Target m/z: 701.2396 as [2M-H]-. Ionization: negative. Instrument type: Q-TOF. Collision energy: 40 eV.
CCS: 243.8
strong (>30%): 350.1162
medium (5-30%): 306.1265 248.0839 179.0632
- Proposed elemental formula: C16H18FN3O5
- Give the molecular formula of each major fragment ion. 350.1162 C16H17FN3O5-, 248.0839 C12H11FN3O2-
- SMILES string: O=C(O)CC1COCCN1C(=O)c1cc(N2CCNC2=O)ccc1F
